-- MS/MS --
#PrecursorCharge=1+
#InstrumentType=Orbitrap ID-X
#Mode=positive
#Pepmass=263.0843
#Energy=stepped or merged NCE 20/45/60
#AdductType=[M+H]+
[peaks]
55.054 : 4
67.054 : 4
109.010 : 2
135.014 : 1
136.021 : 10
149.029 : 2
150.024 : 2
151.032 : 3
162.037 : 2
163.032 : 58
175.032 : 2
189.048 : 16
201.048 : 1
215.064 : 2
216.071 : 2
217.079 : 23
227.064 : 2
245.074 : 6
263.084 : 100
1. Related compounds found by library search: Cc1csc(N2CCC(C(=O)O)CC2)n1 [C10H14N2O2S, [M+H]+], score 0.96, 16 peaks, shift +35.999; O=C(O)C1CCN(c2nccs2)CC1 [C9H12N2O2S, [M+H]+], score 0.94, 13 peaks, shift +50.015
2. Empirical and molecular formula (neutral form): C13H14N2O2S
3. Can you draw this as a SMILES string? O=C(O)C1CCN(c2nc3ccccc3s2)CC1
